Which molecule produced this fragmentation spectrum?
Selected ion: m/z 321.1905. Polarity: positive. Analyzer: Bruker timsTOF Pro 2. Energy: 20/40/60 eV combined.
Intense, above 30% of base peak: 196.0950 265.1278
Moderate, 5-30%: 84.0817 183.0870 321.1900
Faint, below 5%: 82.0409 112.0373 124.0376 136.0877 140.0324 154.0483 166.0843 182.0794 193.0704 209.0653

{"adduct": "[M+H]+", "neutral_losses": "C4H8 (butene) to 265.1278", "formula": "C14H23F3N4O", "smiles": "C1(C(F)(F)F)CN(Cc2ncnn2C(C)(C)C)CC(C)(C)O1", "name": "4-[(1-tert-butyl-1H-1,2,4-triazol-5-yl)methyl]-2,2-dimethyl-6-(trifluoromethyl)morpholine"}
